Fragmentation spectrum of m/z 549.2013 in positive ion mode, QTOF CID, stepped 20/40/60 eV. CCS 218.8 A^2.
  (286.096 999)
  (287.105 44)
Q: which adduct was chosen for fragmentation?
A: [2M+Na]+
Q: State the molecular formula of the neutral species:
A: C13H14FN3O2
Q: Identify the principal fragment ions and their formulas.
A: 286.096 C13H14FN3NaO2+
